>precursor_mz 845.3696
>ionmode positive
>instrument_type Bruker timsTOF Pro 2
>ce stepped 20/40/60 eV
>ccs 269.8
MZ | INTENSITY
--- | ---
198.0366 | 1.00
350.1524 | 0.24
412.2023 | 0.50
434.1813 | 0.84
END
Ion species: [2M+Na]+. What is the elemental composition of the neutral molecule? C21H25N5O4.
